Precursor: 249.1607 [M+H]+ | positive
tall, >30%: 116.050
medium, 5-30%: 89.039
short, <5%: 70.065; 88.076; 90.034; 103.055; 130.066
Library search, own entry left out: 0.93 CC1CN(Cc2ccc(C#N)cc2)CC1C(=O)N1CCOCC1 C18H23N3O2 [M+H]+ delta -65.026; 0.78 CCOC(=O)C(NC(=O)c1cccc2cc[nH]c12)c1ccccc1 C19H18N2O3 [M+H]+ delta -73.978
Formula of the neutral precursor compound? C14H20N2O2
Proposed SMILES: COCCN(CCOC)Cc1cccc(C#N)c1
Which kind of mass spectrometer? Bruker timsTOF Pro 2
Energy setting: 40 eV
CCS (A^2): 157.4
